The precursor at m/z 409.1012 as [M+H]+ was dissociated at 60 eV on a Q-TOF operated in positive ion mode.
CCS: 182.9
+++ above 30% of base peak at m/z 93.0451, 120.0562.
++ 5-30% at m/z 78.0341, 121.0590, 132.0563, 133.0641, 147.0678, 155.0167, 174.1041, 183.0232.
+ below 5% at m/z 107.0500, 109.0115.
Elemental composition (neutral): C17H20N4O4S2
To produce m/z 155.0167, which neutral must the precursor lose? C10H14N4O2S
SMILES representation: CS(=O)(=O)c1ccc(S(=O)(=O)NC(CCC)c2nnc3ccccn23)cc1
Compound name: 4-methanesulfonyl-N-(1-{[1,2,4]triazolo[4,3-a]pyridin-3-yl}butyl)benzene-1-sulfonamide
